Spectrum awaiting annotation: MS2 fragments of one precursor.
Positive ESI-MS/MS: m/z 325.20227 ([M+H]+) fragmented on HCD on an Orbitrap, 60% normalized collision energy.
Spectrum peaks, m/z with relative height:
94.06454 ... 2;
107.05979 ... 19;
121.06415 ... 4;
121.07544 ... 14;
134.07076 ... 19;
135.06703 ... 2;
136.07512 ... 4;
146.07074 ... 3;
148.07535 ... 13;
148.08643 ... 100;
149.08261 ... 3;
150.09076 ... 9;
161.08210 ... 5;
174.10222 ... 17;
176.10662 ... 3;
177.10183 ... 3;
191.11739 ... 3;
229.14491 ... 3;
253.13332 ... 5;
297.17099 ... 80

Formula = C19H24N4O
Smiles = COc1cccc(N2CCN(c3cc(C4CCC4)ncn3)CC2)c1
